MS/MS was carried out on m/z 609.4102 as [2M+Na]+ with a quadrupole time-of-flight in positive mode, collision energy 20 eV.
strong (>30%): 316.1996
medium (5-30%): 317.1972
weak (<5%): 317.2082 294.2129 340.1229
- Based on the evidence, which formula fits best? C16H27N3O2
- Proposed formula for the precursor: C32H54N6NaO4+
- Major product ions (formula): 316.1996 C16H27N3NaO2+
